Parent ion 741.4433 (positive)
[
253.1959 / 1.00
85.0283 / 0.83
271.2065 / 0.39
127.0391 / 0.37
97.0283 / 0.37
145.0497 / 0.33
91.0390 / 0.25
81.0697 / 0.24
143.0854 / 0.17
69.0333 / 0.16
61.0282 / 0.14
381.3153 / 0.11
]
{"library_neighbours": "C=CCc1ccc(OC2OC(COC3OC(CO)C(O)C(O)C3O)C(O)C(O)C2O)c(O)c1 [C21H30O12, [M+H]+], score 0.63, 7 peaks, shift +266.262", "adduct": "[M+H-H2O]+", "formula": "C39H66O14", "fragments": "271.2065 C19H27O+, 253.1959 C19H25+, 145.0497 C6H9O4+, 127.0391 C6H7O3+, 97.0283 C5H5O2+, 91.0390 C3H7O3+, 85.0283 C4H5O2+, 81.0697 C6H9+", "smiles": "CC(C)CCC1(O)OC2C(O)C3C4CCC5CC(OC6OC(CO)C(O)C(O)C6OC6OC(CO)C(O)C(O)C6O)CCC5(C)C4CCC3(C)C2C1C", "name": "Anemarrhenasaponin I", "main_family": "Asparagaceae", "instrument": "Orbitrap ID-X", "collision_energy": "merged NCE 20/30/60"}
